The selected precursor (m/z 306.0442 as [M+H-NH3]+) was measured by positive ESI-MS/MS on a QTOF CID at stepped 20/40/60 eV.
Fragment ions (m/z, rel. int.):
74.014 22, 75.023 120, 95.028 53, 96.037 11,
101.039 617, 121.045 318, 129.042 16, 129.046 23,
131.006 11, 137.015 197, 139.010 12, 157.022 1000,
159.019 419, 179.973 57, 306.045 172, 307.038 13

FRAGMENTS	157.022 C8H7ClF+, 121.045 C8H6F+, 101.039 C8H5+, 95.028 C6H4F+, 75.023 C6H3+
FORMULA	C14H12ClFN4O2
RDBE	10
SMILES	C(CNC(=O)c1nccnc1C(N)=O)c1ccc(F)cc1Cl
